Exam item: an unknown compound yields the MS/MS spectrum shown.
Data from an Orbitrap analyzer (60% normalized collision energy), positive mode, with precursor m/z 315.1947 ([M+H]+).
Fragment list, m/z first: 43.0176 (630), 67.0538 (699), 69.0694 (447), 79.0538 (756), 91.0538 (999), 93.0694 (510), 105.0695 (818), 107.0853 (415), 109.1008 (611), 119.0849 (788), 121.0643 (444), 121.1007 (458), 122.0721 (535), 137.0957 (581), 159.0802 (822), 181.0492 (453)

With [M+H]+ as the ion type, we get M = 315.1947 - 1.0073 = 314.1874.
10 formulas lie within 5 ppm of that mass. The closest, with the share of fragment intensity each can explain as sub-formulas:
C15H27ClN4O +0.3 ppm, 87%
C14H27N4O2P +0.8 ppm, 87%
C20H26O3 -2.5 ppm, 95%
Taking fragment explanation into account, C20H26O3 ranks highest (-2.5 ppm; RDBE 8).
MS2 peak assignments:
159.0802 C11H11O+, loss of C9H16O2
119.0849 C9H11+, loss of C11H16O3
105.0695 C8H9+, loss of C12H18O3
91.0538 C7H7+, loss of C13H20O3
79.0538 C6H7+, loss of C14H20O3
67.0538 C5H7+, loss of C15H20O3
43.0176 C2H3O+, loss of C18H24O2
Annotation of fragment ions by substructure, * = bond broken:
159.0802 *C=CC(C)=CC=CC(C)=CC(*)=O
105.0695 *C=C(C)C=CC=C(*)C
91.0538 *C=CC=C(C)C=C*
Which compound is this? 4-Oxoretinoic acid, C20H26O3, SMILES CC(C=CC1=C(C)C(=O)CCC1(C)C)=CC=CC(C)=CC(=O)O.
